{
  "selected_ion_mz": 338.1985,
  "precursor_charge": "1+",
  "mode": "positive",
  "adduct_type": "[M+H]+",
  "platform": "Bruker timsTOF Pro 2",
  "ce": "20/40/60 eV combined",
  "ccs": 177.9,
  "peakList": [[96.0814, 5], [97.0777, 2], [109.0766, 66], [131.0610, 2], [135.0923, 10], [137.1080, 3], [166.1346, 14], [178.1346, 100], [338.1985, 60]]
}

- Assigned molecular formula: C19H23N5O
- What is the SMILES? Cn1ccnc1C1CCCN(CCc2nc(-c3ccccc3)no2)C1
